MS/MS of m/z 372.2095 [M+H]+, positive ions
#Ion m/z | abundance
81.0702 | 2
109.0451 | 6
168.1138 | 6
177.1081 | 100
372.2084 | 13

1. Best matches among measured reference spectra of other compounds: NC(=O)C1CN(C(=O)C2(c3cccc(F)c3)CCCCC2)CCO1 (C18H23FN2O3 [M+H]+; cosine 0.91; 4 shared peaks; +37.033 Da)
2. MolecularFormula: C21H26FN3O2
3. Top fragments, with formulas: 177.1081 C12H14F+; 109.0451 C7H6F+
4. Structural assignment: Cc1noc(C2CCN(C(=O)C3(c4cccc(F)c4)CCCCC3)CC2)n1
5. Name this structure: 1-[1-(3-fluorophenyl)cyclohexanecarbonyl]-4-(3-methyl-1,2,4-oxadiazol-5-yl)piperidine
6. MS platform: Bruker timsTOF Pro 2
7. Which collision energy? 20 eV
8. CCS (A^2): 187.6
